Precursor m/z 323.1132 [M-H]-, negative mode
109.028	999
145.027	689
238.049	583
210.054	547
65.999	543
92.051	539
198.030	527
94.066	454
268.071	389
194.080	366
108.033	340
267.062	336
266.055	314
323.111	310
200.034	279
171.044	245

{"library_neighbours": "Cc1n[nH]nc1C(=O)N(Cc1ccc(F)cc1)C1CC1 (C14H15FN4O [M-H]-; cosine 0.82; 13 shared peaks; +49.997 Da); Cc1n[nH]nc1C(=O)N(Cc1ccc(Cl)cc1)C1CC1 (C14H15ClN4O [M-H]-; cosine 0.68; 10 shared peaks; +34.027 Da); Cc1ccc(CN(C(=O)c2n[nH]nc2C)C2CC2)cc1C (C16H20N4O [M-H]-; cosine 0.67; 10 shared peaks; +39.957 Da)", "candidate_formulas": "C14H22F2O4S (-0.6 ppm), C15H15F3N4O (+2.1 ppm), C12H17ClN8O (-2.8 ppm), C11H21ClF4N2O2 (-7.1 ppm); 53 CHNOPSFCl formulas within 10 ppm", "formula": "C15H15F3N4O", "precursor_ion": "C15H14F3N4O-", "fragments": "268.071 C12H9F3N3O-, 267.062 C12H8F3N3O-, 266.055 C12H7F3N3O-, 210.054 C11H7F3N-, 200.034 C9H5F3NO-, 171.044 C9H6F3-, 145.027 C7H4F3-", "smiles": "Cc1n[nH]nc1C(=O)N(Cc1ccc(C(F)(F)F)cc1)C1CC1", "instrument": "Bruker timsTOF Pro 2", "collision_energy": "40 eV", "ccs": "175.2"}
